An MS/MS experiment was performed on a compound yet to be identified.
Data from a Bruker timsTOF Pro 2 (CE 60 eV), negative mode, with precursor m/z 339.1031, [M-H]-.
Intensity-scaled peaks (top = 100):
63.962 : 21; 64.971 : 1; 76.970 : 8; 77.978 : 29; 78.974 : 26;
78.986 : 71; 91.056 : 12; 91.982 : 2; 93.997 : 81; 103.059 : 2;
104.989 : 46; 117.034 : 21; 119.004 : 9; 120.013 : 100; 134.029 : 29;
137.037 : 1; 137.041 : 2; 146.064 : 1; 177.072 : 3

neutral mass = 340.1093
precursor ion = C15H19N2O5S-
fragments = 134.029 C4H8NO2S-; 120.013 C3H6NO2S-; 117.034 C8H5O-; 104.989 C2H3NO2S-; 93.997 CH4NO2S-; 78.986 CH3O2S-; 78.974 HNO2S-; 77.978 CH2O2S-
formula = C15H20N2O5S
rdbe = 7
groups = carboxylic acid; amide; sulfonamide; benzene ring; piperazine
smiles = S(C)(=O)(=O)N1CCN(C(=O)Cc2ccc(C(=O)O)cc2)CC1C
